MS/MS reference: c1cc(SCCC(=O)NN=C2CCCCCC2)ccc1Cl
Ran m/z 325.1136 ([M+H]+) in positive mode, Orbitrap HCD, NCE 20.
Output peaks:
325.1131 100
198.9965 5
190.0410 5
181.1331 11
171.0025 4
127.1224 72
110.0959 20
